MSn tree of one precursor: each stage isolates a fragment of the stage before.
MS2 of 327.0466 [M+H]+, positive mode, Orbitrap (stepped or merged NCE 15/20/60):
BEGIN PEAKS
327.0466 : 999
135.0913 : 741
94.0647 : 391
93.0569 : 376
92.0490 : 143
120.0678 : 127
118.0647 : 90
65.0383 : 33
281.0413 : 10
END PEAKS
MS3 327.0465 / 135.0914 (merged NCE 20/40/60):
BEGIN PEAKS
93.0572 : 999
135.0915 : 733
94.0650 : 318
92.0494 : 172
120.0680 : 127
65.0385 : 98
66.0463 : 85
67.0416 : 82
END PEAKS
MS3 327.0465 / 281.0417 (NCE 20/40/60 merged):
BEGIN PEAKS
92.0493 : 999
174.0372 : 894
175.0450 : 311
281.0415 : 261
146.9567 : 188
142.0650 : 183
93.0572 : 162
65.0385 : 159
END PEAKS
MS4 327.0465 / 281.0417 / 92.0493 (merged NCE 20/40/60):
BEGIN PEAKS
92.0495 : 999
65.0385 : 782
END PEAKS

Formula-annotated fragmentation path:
C13H15N2O4S2+, minus C5H4O4S2 gives C8H11N2+
C13H15N2O4S2+, minus CH2O2 gives C12H13N2O2S2+, minus C6H7NO2S2 gives C6H6N+
Neutral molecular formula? C13H14N2O4S2. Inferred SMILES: s1ccc(S(=O)(=O)N(Cc2cccnc2)C(C)C(=O)O)c1. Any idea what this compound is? 2-{N-[(pyridin-3-yl)methyl]thiophene-3-sulfonamido}propanoic acid.
